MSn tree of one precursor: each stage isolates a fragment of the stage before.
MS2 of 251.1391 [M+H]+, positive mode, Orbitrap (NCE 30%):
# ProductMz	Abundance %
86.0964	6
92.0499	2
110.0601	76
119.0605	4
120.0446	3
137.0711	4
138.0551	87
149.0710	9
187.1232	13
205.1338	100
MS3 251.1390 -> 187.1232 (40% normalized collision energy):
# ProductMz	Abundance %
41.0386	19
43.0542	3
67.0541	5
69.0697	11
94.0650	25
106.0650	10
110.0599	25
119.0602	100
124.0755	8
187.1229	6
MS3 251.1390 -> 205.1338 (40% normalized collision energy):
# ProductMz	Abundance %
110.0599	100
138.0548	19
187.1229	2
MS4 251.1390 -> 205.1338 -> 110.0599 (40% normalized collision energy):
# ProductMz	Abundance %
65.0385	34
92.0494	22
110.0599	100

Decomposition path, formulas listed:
C13H19N2O3+ -(CH4O3)-> C12H15N2+
C13H19N2O3+ -(CH2O2)-> C12H17N2O+ -(C6H9N)-> C6H8NO+
- Give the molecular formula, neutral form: C13H18N2O3
- Which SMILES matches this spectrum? Cc1cccnc1C(=O)NC(CC(C)C)C(=O)O
